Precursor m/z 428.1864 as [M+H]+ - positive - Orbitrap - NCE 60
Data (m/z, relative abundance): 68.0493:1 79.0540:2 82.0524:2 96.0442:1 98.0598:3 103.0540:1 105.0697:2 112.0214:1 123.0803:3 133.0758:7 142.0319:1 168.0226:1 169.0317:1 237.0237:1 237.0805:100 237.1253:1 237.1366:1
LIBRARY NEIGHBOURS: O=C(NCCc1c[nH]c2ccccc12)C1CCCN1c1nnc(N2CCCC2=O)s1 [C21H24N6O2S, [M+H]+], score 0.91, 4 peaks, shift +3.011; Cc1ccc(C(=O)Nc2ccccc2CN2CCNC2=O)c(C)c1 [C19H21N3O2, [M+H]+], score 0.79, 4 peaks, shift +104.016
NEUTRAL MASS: 427.1790
CANDIDATE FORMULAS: C14H24F3N7O5 (+0.1 ppm), C20H25N7O2S (+0.2 ppm), C16H28ClF2N5O4 (-1.6 ppm), C12H29N9O4S2 (+1.7 ppm), C19H29F4NO3S (-3.1 ppm); 67 CHNOPSFCl formulas within 5 ppm
FORMULA: C20H25N7O2S
FRAGMENTS: 237.0805 C10H13N4OS+, 133.0758 C8H9N2+, 98.0598 C5H8NO+
SMILES: O=C(C1CCCN1c1nnc(N2CCCC2=O)s1)N1CCN(c2ccccn2)CC1
